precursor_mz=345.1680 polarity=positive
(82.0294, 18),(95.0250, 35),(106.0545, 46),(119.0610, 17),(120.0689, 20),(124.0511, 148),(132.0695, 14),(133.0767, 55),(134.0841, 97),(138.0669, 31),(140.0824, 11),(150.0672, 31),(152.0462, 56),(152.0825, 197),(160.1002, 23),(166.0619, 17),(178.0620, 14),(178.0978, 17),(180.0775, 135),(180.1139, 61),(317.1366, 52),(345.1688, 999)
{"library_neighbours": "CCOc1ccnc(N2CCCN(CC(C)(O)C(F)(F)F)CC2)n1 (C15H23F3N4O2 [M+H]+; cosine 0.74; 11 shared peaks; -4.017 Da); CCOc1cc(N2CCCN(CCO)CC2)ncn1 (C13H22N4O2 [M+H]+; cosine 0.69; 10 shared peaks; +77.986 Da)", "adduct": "[M+H]+", "candidate_formulas": "C16H20N6O3 (+3.0 ppm), C14H30FO4PS (+6.0 ppm), C15H24N2O7 (+6.9 ppm), C18H29ClO2S (+8.8 ppm), C17H29O3PS (+9.4 ppm); 57 CHNOPSFCl formulas within 10 ppm", "formula": "C16H20N6O3", "smiles": "C1CN(c2ccc([N+](=O)[O-])cn2)CCCN1c1nccc(OCC)n1", "instrument": "Bruker timsTOF Pro 2", "collision_energy": "20/40/60 eV combined", "ccs": "176.2"}
